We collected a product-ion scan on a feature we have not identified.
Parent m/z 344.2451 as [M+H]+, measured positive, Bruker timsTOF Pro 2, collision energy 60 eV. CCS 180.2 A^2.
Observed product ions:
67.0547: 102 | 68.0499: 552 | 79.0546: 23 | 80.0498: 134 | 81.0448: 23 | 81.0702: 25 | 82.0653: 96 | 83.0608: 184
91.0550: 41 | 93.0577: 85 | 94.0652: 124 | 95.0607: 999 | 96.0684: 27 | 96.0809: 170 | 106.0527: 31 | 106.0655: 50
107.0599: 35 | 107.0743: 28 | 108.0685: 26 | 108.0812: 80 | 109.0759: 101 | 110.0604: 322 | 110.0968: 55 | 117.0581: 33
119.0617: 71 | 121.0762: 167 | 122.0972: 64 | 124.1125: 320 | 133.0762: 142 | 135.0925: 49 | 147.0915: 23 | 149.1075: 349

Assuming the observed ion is [M+H]+, M is 344.2451 - 1.0073 = 343.2378 Da.
Within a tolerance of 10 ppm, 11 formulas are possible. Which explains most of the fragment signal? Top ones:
C16H30FN5O2 -1.5 ppm, 96%
C19H29N5O +1.8 ppm, 100%
C17H34N3O2P -3.0 ppm, 96%
C18H34ClN3O -3.5 ppm, 78%
C16H33N5OS -8.0 ppm, 94%
Selected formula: C19H29N5O (error +1.8 ppm, RDBE 8).
Which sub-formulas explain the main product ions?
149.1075 C9H13N2+, loss of C10H17N3O
124.1125 C8H14N+, loss of C11H16N4O
110.0604 C6H8NO+, loss of C13H22N4
96.0809 C6H10N+, loss of C13H20N4O
95.0607 C5H7N2+, loss of C14H23N3O
83.0608 C4H7N2+, loss of C15H23N3O
68.0499 C4H6N+, loss of C15H24N4O
Fragment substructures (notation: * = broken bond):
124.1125 *C1CCCN(C2CC2)C1*
110.0604 *Cc1c(C)noc1C
96.0809 *CCCN(*)C1CC1
95.0607 *C(*)c1ccnn1C
Assigned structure c1(C)noc(C)c1CNCC1CCCN(C2CC2)C1c1ccnn1C; molecular formula C19H29N5O.
